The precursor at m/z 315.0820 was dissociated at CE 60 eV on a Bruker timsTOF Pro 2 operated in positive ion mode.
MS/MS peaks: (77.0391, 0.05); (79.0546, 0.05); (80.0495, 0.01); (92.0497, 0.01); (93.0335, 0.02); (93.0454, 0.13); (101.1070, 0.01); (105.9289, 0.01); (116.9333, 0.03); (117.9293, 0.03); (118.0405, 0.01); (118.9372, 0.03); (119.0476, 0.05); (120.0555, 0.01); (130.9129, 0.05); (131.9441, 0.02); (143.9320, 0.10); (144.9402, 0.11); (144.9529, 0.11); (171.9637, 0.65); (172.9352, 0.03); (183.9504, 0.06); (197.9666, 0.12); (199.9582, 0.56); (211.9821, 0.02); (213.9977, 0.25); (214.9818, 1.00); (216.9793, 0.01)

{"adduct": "[M+H]+", "formula": "C12H19BrN4O", "rdbe": "5", "smiles": "CC(C)c1n[nH]c(C(=O)N2CCNCC2C)c1Br"}
